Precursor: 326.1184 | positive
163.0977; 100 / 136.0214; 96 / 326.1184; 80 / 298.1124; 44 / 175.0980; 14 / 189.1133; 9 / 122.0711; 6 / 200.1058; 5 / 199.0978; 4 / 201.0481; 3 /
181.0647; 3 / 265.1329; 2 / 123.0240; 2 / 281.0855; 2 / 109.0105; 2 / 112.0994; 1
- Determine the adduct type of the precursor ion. [M+H]+
- Formula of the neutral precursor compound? C15H15N7S
- Elemental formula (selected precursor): C15H16N7S+
- Main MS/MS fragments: 175.0980 C9H11N4+, 163.0977 C8H11N4+
- Proposed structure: Cc1cc(NCc2cn(-c3cccs3)nn2)n2nc(C)cc2n1
- Which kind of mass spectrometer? Orbitrap ID-X
- Energy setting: NCE 20
